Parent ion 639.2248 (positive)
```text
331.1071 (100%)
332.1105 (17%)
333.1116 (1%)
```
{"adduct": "[2M+Na]+", "formula": "C15H17FN2O4", "instrument": "Bruker timsTOF Pro 2", "collision_energy": "60 eV", "ccs": "246.5"}
